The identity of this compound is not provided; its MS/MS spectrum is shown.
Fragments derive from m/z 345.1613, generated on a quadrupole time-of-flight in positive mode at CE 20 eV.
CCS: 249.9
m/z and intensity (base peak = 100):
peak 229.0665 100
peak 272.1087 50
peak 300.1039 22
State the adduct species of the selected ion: [M+H]+. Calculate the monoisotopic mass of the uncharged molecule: 344.1536. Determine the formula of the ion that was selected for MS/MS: C19H22FN2O3+. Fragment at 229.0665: C14H10FO2+. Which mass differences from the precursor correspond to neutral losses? C2H7N (dimethylamine or ethylamine) to 300.1039. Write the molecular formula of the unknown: C19H21FN2O3. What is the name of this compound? 2-({3-[(3-fluorophenoxy)methyl]phenyl}formamido)-N,N-dimethylpropanamide. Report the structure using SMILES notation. CC(NC(=O)c1cccc(COc2cccc(F)c2)c1)C(=O)N(C)C.
